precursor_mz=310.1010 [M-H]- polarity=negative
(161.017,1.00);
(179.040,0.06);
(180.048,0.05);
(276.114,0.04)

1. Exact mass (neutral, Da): 311.1092
2. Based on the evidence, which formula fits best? C17H17N3OS
3. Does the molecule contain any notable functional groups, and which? amide, thioether, benzene ring, imidazole
4. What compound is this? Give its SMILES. Cc1ccc(NC(=O)CSCc2nc3ccccc3[nH]2)cc1
5. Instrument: Orbitrap ID-X
6. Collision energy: NCE 30%
